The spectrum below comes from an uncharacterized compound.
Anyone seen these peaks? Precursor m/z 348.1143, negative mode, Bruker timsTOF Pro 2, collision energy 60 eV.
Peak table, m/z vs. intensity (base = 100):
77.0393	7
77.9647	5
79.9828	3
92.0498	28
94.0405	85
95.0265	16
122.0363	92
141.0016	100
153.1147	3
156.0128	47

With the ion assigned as [M-H]-, the free molecule has mass 348.1143 + 1.0073 = 349.1216.
Exam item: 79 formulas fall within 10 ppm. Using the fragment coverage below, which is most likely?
C12H20FN5O4S -1.2 ppm, 100%
C15H19N5O3S +2.1 ppm, 100%
C13H24N3O4PS -2.7 ppm, 100%
C14H24ClN3O3S -3.2 ppm, 100%
Both C15H19N5O3S and C12H20FN5O4S account for the product ions equally. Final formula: C15H19N5O3S (+2.1 ppm, RDBE 9).
Consistent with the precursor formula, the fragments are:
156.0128 C6H6NO2S-, loss of C9H12N4O
141.0016 C6H5O2S-, loss of C9H13N5O
122.0363 C5H4N3O-, loss of C10H14N2O2S
94.0405 C4H4N3-, loss of C11H14N2O3S
92.0498 C6H6N-, loss of C9H12N4O3S
77.9647 NO2S-, loss of C15H18N4O
77.0393 C6H5-, loss of C9H13N5O3S
Likely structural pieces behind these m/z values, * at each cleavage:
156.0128 *N(*)S(=O)(=O)c1ccccc1
141.0016 *S(=O)(=O)c1ccccc1
122.0363 *C(=O)CCc1nnc[nH]1
94.0405 *CCc1nnc[nH]1
Name: 1-[4-(benzenesulfonyl)piperazin-1-yl]-3-(4H-1,2,4-triazol-3-yl)propan-1-one; Formula: C15H19N5O3S; SMILES: O=C(CCc1nnc[nH]1)N1CCN(S(=O)(=O)c2ccccc2)CC1
